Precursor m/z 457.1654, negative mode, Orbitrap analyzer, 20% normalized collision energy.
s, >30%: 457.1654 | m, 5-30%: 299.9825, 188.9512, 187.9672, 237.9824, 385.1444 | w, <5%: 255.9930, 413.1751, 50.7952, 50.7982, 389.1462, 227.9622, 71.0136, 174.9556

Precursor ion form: [M-H]-
What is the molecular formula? C22H32Cl2N2O4
Which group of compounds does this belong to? Amino acids, peptides, and analogues
Proposed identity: Lorglumide
Structure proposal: CCCCCN(CCCCC)C(=O)C(CCC(=O)O)NC(=O)c1ccc(Cl)c(Cl)c1
